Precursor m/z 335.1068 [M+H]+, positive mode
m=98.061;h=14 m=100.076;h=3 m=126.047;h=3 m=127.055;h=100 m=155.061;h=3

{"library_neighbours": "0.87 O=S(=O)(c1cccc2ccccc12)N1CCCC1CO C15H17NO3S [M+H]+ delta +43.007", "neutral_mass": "334.0987", "formula": "C16H18N2O4S", "precursor_ion": "C16H19N2O4S+", "fragments": "127.055 C10H7+, 126.047 C10H6+, 98.061 C5H8NO+", "smiles": "C(N)(=O)C1C(C)OCCN1S(=O)(=O)c1ccc2ccccc2c1", "name": "(2R,3S)-2-methyl-4-(naphthalene-2-sulfonyl)morpholine-3-carboxamide", "instrument": "Bruker timsTOF Pro 2", "collision_energy": "60 eV", "ccs": "172.5"}
